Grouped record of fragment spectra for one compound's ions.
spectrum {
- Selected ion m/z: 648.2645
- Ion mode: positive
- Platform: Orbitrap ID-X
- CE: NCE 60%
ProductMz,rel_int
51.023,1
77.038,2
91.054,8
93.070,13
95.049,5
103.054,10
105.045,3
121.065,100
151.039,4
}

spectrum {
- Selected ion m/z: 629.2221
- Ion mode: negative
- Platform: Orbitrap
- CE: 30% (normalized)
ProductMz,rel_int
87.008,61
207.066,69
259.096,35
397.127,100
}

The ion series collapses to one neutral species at 630.2307 from 648.2645 as [M+NH4]+, 630.2294 from 629.2221 as [M-H]-.
1. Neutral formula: C32H38O13
2. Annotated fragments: from the [M+NH4]+ precursor, 121.065 C8H9O+; 103.054 C8H7+; 95.049 C6H7O+; 93.070 C7H9+; 91.054 C7H7+
3. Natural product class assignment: Terpenoids > Monoterpenoids
4. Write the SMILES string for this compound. CC=C1C(OC2OC(CO)C(O)C(O)C2O)OC=C(C(=O)OCCc2ccc(O)cc2)C1CC(=O)OCCc1ccc(O)cc1
5. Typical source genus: Fraxinus
